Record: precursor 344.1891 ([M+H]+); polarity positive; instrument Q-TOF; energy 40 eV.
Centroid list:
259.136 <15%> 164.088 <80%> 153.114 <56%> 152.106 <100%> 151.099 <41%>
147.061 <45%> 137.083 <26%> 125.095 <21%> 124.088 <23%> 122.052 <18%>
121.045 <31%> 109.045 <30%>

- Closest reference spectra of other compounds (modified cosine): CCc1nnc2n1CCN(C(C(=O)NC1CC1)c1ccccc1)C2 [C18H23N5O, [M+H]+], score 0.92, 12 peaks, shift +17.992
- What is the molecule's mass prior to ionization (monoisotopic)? 343.1808
- Neutral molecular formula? C18H22FN5O
- Annotated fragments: 164.088 C10H11FN+; 147.061 C10H8F+; 121.045 C8H6F+
- Does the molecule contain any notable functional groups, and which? amide, tertiary amine, benzene ring, aryl fluoride
- Canonical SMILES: CCc1nnc2n1CCN(C(C(=O)NC1CC1)c1ccc(F)cc1)C2
